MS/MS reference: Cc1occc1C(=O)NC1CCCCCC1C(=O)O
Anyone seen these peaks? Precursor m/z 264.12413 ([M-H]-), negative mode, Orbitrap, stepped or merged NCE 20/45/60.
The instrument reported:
low abundance, <5%: 81.03406. less abundant, 5-30%: 124.03981. abundant, >30%: 264.12334 / 41.99810.
